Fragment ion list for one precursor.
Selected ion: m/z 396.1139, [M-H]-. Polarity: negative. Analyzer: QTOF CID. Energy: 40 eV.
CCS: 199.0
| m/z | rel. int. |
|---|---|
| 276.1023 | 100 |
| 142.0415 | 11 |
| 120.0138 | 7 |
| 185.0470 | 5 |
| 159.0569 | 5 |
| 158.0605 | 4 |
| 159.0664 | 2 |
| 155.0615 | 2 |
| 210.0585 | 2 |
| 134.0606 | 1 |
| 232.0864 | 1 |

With [M-H]- as the ion type, we get M = 396.1139 + 1.0073 = 397.1212.
Formula: C19H19N5O3S, +0.8 ppm, RDBE 13 (one of 151 candidates at 10 ppm).
Proposed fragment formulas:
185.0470 C9H5N4O-, loss of C10H13NO2S
142.0415 C8H4N3-, loss of C11H14N2O3S
120.0138 C3H6NO2S-, loss of C16H12N4O
Rough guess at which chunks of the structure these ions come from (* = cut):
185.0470 *C(=O)Nc1ccn(-c2ccncc2)n1
142.0415 *c1ccn(-c2ccncc2)n1
120.0138 *S(=O)(=O)NC1CC1
Formula C19H19N5O3S - structure Cc1ccc(S(=O)(=O)NC2CC2)cc1C(=O)Nc1ccn(-c2ccncc2)n1.
